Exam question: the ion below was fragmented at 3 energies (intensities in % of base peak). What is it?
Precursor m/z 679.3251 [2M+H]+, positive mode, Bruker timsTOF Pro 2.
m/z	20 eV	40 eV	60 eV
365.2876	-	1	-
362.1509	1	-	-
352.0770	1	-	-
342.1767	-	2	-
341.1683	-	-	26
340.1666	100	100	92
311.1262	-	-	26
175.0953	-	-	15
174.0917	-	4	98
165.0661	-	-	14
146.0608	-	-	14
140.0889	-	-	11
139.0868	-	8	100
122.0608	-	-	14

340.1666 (C19H22N3O3+) is most intense at low collision energy but is overtaken by 139.0868 (C7H11N2O+) at high collision energy.
Can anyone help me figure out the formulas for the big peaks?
340.1666 C19H22N3O3+; 174.0917 C11H12NO+; 165.0661 C8H9N2O2+; 146.0608 C9H8NO+; 139.0868 C7H11N2O+; 122.0608 C7H8NO+
Empirical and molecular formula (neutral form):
C19H21N3O3
Tentative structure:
CCOc1cccc2[nH]cc(CC(=O)NCc3ccncc3OC)c12
